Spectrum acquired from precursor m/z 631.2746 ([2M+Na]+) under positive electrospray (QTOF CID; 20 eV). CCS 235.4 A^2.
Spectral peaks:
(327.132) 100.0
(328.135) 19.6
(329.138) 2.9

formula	C16H20N2O4
precursor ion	C32H40N4NaO8+
